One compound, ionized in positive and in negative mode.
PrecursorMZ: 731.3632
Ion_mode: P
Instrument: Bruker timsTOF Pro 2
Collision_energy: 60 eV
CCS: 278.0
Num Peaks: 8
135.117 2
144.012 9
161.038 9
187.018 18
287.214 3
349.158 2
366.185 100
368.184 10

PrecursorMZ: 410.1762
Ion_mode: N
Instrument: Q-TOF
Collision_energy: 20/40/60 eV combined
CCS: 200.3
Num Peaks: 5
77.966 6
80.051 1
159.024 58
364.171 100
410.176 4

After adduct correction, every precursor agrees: 365.1780 from 731.3632 as [2M+H]+, 365.1780 from 410.1762 as [M+HCOO]-.
Identify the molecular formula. C18H27N3O3S. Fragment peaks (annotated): from the [M+HCOO]- precursor, 364.171 C18H26N3O3S-, 159.024 C5H7N2O2S-, 77.966 NO2S-. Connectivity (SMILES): Cn1cc(S(N)(=O)=O)cc1C(=O)NCCC12CC3CC(CC(C3)C1)C2.
